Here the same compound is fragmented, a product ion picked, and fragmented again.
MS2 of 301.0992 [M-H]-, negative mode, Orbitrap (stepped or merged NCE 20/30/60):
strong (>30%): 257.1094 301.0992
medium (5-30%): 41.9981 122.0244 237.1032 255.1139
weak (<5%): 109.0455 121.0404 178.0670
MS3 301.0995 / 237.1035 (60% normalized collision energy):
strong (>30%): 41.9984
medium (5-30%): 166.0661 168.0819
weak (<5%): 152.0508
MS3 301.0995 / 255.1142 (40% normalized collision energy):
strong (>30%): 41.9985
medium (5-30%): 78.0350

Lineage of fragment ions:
C16H14FN2O3-, minus CHFO2 gives C15H13N2O-
Formula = C16H15FN2O3
Smiles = O=C(NCCCc1cccc(F)c1)c1ccnc(C(=O)O)c1
